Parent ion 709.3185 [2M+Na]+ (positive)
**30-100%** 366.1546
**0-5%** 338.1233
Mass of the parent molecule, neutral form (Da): 343.1644. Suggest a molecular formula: C17H21N5O3. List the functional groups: amide, pyridine, piperazine, pyrimidine. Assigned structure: CCOc1ccnc(N2CCN(C(=O)c3cccn(C)c3=O)CC2)n1. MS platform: Bruker timsTOF Pro 2. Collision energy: 60 eV. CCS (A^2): 266.3.
